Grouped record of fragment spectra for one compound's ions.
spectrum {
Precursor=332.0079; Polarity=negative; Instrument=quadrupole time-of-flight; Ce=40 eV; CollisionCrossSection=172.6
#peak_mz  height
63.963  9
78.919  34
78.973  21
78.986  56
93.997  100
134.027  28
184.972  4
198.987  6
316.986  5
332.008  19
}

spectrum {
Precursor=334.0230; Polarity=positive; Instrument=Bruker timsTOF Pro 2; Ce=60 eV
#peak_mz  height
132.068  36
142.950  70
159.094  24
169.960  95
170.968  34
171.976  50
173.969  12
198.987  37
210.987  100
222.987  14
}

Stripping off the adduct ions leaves 333.0152 from 332.0079 as [M-H]-, 333.0157 from 334.0230 as [M+H]+.
Formula: C11H16BrN3O2S
Fragments: from the [M-H]- precursor, 134.027 C4H8NO2S-, 93.997 CH4NO2S-, 78.986 CH3O2S-, 78.973 HNO2S-, 78.919 Br-
Smiles: Cc1nc(N2CCC(NS(C)(=O)=O)C2)ccc1Br
Name: N-[1-(5-bromo-6-methylpyridin-2-yl)pyrrolidin-3-yl]methanesulfonamide
